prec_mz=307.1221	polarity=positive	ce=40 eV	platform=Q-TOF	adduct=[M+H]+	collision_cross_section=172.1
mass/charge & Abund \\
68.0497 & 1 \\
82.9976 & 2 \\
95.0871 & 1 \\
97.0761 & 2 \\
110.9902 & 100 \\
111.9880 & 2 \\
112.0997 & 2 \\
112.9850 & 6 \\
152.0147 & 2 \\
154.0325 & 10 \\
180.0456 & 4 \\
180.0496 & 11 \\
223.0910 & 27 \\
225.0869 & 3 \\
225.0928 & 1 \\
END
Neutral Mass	306.1150
Precursor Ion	C14H19N4O2S+
Fragments	223.0910 C11H15N2OS+; 180.0496 C9H10NOS+; 154.0325 C7H8NOS+; 110.9902 C5H3OS+
Formula	C14H18N4O2S
Rdbe	8
Groups	amide, tertiary amine, piperazine, thiophene
Smiles	Cc1nnc(C(C)N2CCN(C(=O)c3ccsc3)CC2)o1
